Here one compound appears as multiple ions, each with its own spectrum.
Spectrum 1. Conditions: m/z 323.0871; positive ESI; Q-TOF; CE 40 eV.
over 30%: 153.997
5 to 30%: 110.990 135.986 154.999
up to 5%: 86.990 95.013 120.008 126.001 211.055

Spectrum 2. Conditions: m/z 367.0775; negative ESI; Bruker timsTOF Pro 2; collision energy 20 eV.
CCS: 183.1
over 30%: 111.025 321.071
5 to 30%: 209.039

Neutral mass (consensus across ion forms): 322.0798 from 323.0871 as [M+H]+, 322.0793 from 367.0775 as [M+HCOO]-
Q: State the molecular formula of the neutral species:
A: C15H15FN2O3S
Q: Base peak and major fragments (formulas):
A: from the [M+HCOO]- precursor, 321.071 C15H14FN2O3S-; 209.039 C9H9N2O2S-; 111.025 C6H4FO-
Q: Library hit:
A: N2-[2-(4-fluorophenoxy)propyl]thiophene-2,4-dicarboxamide
Q: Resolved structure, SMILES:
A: CC(CNC(=O)c1cc(C(N)=O)cs1)Oc1ccc(F)cc1
